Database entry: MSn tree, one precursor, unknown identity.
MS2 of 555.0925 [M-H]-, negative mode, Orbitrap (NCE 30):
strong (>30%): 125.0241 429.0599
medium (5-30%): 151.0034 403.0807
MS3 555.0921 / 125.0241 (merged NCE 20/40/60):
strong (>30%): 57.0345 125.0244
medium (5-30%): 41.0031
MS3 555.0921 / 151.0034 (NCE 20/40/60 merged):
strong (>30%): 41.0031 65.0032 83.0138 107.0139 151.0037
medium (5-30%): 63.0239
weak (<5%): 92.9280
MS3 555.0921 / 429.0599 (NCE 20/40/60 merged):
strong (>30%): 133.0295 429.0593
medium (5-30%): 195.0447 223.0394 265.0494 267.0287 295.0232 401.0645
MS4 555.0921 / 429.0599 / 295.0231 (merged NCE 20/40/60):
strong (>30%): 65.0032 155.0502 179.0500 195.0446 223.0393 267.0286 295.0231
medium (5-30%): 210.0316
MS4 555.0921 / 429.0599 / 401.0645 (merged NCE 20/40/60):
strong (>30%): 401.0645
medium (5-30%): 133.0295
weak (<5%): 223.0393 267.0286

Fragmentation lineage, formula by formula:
C30H19O11-, minus C24H14O8 gives C6H5O3-
C30H19O11-, minus C23H16O7 gives C7H3O4-
C30H19O11-, minus C6H6O3 gives C24H13O8-, minus C8H6O2 gives C16H7O6-
C30H19O11-, minus C6H6O3 gives C24H13O8-, minus CO gives C23H13O7-
formula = C30H20O11
class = Phenylpropanoids and polyketides > Flavonoids > Biflavonoids and polyflavonoids
smiles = O=C1c2c(O)cc(O)cc2OC(c2ccc(O)c(O)c2)C1c1c(O)cc(O)c2c(=O)cc(-c3ccc(O)cc3)oc12
name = 3'-Hydroxy-Volkensiflavon
reported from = Garcinia nervosa
